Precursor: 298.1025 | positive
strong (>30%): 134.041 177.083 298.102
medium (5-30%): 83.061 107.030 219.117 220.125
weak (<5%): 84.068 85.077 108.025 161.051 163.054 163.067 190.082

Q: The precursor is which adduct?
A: [M+H]+
Q: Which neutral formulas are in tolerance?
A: C11H10F3N7 (+0.8 ppm), C13H16FN3O2S (+1.7 ppm), C12H18ClF2NO3 (+3.0 ppm), C8H19N5O3S2 (+7.7 ppm); 35 CHNOPSFCl formulas within 10 ppm
Q: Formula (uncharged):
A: C13H16FN3O2S
Q: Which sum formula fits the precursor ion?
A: C13H17FN3O2S+
Q: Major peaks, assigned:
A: 177.083 C10H10FN2+; 134.041 C8H5FN+; 107.030 C7H4F+
Q: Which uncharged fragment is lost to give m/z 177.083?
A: C3H7NO2S
Q: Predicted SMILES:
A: CS(=O)(=O)N1CCN(Cc2ccc(C#N)cc2F)CC1
Q: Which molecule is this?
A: 3-fluoro-4-[(4-methanesulfonylpiperazin-1-yl)methyl]benzonitrile
Q: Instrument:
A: Bruker timsTOF Pro 2
Q: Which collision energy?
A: 20/40/60 eV combined
Q: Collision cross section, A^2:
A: 168.1
